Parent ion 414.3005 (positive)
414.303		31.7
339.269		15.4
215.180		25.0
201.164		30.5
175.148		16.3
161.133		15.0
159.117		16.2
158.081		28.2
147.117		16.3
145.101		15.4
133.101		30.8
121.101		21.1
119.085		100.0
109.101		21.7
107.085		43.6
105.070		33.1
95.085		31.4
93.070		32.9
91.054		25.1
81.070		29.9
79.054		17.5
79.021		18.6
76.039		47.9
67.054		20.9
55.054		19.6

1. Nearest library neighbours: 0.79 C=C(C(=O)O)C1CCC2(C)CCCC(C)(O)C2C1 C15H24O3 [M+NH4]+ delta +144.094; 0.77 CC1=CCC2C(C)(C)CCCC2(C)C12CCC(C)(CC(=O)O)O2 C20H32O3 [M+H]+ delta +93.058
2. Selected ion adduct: [M+H-2H2O]+
3. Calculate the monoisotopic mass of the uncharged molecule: 449.3141
4. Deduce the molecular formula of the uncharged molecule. C26H43NO5
5. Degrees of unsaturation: 6
6. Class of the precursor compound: Bile acids, alcohols and derivatives
7. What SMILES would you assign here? CC12CCC3C(C(O)CC4CC(O)CCC43C)C1CCC2C(C)CCC(=O)NCC(=O)O
8. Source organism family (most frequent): Hominidae
9. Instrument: Orbitrap ID-X
10. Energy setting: NCE 20/30/60 merged
